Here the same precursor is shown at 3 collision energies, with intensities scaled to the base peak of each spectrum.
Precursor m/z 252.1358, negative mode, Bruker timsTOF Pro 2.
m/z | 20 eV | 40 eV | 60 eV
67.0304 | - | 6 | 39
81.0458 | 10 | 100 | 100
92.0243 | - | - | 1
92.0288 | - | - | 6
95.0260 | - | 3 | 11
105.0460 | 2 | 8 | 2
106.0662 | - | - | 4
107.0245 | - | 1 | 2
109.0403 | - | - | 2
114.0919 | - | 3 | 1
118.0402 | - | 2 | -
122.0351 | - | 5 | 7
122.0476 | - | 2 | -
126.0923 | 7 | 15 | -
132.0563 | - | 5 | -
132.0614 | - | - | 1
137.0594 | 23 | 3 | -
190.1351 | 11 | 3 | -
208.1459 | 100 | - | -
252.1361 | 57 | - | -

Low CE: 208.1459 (C11H18N3O-) most intense. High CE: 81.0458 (C4H5N2-) most intense.
adduct	[M-H]-
formula	C12H19N3O3
name	2-[N-(2,2-dimethylpropyl)-1-(1-methyl-1H-imidazol-5-yl)formamido]acetic acid
smiles	Cn1cncc1C(=O)N(CC(=O)O)CC(C)(C)C
